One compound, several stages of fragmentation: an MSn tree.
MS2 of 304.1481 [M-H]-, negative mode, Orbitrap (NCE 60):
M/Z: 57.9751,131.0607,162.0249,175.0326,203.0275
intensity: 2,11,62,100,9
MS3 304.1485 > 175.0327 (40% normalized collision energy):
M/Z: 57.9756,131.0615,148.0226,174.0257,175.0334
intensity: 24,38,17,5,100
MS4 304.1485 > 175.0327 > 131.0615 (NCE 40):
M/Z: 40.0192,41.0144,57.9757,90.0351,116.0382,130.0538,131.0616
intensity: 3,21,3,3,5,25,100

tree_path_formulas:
C16H22N3OS- -(C7H15NO)-> C9H7N2S- -(CS)-> C8H7N2-
1. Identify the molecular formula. C16H23N3OS
2. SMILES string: Cc1ccc2nc(SCC(=O)N(C(C)C)C(C)C)[nH]c2c1
